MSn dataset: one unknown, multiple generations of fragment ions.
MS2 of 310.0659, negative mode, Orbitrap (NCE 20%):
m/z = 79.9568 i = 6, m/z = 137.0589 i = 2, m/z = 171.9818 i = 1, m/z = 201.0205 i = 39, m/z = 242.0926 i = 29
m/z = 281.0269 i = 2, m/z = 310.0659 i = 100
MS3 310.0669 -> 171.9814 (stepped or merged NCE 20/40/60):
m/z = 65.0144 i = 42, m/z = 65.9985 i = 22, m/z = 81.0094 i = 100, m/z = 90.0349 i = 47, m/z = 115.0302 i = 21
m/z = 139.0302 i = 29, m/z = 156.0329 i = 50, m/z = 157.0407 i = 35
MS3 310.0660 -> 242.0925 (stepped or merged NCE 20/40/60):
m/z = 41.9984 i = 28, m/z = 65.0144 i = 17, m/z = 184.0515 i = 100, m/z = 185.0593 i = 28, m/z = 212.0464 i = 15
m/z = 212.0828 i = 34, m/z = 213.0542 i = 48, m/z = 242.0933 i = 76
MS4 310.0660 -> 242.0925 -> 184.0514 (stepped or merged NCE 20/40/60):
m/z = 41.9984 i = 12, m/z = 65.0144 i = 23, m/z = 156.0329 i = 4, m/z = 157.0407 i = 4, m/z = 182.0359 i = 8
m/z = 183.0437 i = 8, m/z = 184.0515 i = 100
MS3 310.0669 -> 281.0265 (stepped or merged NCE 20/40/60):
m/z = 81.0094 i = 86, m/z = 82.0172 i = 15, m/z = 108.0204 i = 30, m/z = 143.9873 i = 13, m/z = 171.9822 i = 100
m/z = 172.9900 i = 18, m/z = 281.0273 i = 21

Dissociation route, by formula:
C13H13FN3O3S- -(C9H11F)-> C4H2N3O3S-
C13H13FN3O3S- -(C2H5)-> C11H8FN3O3S-
Which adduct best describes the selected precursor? [M-H]-
Best-fit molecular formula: C13H14FN3O3S
Proposed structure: c1cccc(CS(=O)(=O)Nc2cnc(OCC)nc2)c1F
